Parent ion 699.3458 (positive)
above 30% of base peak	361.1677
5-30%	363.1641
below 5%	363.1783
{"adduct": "[2M+Na]+", "formula": "C16H26N4O2S", "instrument": "Bruker timsTOF Pro 2", "collision_energy": "20 eV", "ccs": "265.5"}
